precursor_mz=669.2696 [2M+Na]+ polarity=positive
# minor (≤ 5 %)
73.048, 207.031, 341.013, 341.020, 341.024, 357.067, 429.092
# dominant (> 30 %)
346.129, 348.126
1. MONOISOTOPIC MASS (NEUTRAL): 323.1401
2. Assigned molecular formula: C16H22ClN3O2
3. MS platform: Bruker timsTOF Pro 2
4. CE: stepped 20/40/60 eV
5. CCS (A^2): 237.5
